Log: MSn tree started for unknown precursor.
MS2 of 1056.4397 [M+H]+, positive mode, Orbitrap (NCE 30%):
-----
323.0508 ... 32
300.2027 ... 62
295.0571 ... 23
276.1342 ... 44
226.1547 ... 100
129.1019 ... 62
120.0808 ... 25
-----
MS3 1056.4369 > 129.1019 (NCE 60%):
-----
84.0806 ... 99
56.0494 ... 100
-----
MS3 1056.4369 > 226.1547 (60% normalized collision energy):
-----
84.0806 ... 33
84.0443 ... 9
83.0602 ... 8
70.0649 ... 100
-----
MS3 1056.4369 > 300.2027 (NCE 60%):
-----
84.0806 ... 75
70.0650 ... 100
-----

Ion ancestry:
C46H66N13O12S2+ -(C33H40N8O9S2)-> C13H26N5O3+
Question: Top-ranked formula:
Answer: C46H65N13O12S2
Question: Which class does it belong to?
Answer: Organic acids and derivatives > Carboxylic acids and derivatives > Amino acids, peptides, and analogues
Question: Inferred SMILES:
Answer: NCCCCC(NC(=O)C1CCCN1C(=O)C1CSSCC(N)C(=O)NC(Cc2ccc(O)cc2)C(=O)NC(Cc2ccccc2)C(=O)NC(CCC(N)=O)C(=O)NC(CC(N)=O)C(=O)N1)C(=O)NCC(N)=O
Question: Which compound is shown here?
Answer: Lypressin
